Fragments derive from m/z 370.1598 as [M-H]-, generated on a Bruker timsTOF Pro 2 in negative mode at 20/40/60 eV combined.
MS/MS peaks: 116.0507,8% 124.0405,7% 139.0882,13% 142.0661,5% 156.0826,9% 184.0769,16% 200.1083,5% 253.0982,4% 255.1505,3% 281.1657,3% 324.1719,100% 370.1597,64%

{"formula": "C20H25N3O2S", "smiles": "[nH]1cc(CCCC(=O)N2CSCC2C(=O)N2CCCC2)c2ccccc12"}
